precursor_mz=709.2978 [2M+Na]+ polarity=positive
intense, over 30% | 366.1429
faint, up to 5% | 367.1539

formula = C18H21N3O4
precursor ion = C36H42N6NaO8+
instrument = Bruker timsTOF Pro 2
collision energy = stepped 20/40/60 eV
ccs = 256.1
